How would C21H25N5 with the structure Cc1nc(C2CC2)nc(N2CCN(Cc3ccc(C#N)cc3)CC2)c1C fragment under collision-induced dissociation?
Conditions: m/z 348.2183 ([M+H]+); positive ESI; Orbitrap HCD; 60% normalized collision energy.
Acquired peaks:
MAJOR, > 30 %: 204.1496 [C12H18N3+]; 163.1228; 190.1338 [C11H16N3+]; 149.1071 [C9H13N2+]
MODERATE, 5–30 %: 176.1182 [C10H14N3+]; 348.2183 [C21H26N5+]; 116.0492 [C8H6N+]; 177.1259 [C10H15N3+]; 217.1449 [C12H17N4+]; 148.0992 [C9H12N2+]; 147.0916 [C9H11N2+]; 82.0649 [C5H8N+]
MINOR, ≤ 5 %: 161.0945 [C9H11N3+]; 188.1181 [C11H14N3+]; 123.0913; 68.0492 [C4H6N+]
